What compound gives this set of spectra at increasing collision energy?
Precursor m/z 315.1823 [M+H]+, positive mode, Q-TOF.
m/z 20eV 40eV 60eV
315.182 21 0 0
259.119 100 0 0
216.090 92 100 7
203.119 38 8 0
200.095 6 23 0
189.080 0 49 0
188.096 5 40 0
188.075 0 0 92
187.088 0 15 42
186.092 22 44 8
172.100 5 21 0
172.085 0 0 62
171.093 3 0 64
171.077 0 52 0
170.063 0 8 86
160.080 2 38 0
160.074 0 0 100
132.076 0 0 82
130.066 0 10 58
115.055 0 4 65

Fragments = 259.119 C13H15N4O2+, 170.063 C11H8NO+, 130.066 C9H8N+, 115.055 C9H7+
Formula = C17H22N4O2
Smiles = COc1ccc2c(c1NC(=O)c1cn(C(C)(C)C)nn1)CCC2
